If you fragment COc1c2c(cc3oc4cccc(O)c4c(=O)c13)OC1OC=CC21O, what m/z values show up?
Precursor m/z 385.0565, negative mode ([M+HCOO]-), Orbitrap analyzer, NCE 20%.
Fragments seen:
385.054;29 | 341.064;4 <C18H13O7-> | 339.048;100 <C18H11O7-> | 317.064;9 <C16H13O7-> | 309.038;54 <C17H9O6-> | 255.065;9 <C15H11O4-> | 44.998;37 <CHO2->
